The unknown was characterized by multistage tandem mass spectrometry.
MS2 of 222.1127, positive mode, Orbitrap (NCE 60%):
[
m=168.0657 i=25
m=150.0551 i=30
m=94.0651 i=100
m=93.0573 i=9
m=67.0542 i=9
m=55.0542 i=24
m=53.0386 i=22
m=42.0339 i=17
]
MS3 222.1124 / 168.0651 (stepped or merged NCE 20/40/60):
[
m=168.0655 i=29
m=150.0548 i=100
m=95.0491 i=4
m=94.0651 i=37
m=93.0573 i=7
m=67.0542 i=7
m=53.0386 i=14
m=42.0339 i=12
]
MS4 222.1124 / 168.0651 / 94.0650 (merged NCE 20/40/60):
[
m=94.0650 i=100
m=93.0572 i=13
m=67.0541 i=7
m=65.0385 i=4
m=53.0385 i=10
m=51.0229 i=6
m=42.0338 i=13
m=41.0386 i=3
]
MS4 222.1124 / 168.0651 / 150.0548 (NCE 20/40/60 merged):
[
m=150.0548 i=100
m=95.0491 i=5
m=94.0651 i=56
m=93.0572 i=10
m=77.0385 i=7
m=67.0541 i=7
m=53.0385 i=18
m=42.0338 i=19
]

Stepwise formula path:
C12H16NO3+, minus C4H6 gives C8H10NO3+, minus C2H2O3 gives C6H8N+
C12H16NO3+, minus C4H6 gives C8H10NO3+, minus H2O gives C8H8NO2+
Q: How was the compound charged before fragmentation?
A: [M+H]+
Q: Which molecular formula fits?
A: C12H15NO3
Q: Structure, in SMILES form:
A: Cc1cc(C)c(C(=O)O)c(OC2CCC2)n1
